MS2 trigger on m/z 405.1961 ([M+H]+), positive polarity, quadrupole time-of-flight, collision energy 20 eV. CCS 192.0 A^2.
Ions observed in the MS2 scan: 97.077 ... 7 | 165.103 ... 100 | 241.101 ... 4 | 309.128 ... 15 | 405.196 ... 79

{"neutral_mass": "404.1882", "candidate_formulas": "C20H28N4O3S (+1.5 ppm), C11H33N8O2PS2 (-4.3 ppm), C20H31F2O4P (-9.8 ppm); 113 CHNOPSFCl formulas within 10 ppm", "formula": "C20H28N4O3S", "precursor_ion": "C20H29N4O3S+", "fragments": "309.128 C15H21N2O3S+; 165.103 C9H13N2O+; 97.077 C5H9N2+", "groups": "amide; sulfonamide; benzene ring; piperazine; pyrazole", "smiles": "Cc1ccc(S(=O)(=O)N2CCN(C(=O)CC(C)n3nc(C)cc3C)CC2)cc1", "name": "3-(3,5-dimethyl-1H-pyrazol-1-yl)-1-[4-(4-methylbenzenesulfonyl)piperazin-1-yl]butan-1-one"}
